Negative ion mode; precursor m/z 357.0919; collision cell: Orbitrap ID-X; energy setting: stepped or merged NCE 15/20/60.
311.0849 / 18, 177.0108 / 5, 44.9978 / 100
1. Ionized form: [M+HCOO]-
2. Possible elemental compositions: C17H16N2O2S (+1.4 ppm), C11H22Cl2N4S (-1.7 ppm), C16H18ClFO3 (+2.7 ppm); 28 CHNOPSFCl formulas within 5 ppm
3. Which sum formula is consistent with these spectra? C17H16N2O2S
4. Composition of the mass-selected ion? C18H17N2O4S-
5. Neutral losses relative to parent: CH2O2 (formic acid from the adduct) to 311.0849
6. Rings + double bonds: 11
7. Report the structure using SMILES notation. c1c(C)oc(C)c1C(=O)NCc1ccnc(-c2ccsc2)c1
